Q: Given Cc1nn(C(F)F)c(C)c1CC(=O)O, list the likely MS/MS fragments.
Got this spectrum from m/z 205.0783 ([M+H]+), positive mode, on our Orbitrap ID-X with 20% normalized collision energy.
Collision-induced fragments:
large [over 30%]: m/z 205.0782 [C8H11F2N2O2+]
medium [5 to 30%]: m/z 159.0728 [C7H9F2N2+] / 185.0721 [C8H10FN2O2+]
small [up to 5%]: m/z 155.0814 [C7H11N2O2+]
